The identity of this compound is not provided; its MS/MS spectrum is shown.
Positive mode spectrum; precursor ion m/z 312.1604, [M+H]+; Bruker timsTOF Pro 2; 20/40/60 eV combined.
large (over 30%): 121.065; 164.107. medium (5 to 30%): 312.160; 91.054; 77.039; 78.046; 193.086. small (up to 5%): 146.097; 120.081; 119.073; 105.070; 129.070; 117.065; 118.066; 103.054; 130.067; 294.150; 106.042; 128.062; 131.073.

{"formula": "C19H21NO3", "smiles": "COc1ccc(CC(=O)N2CCOC(c3ccccc3)C2)cc1", "name": "2-(4-methoxyphenyl)-1-(2-phenylmorpholin-4-yl)ethan-1-one"}
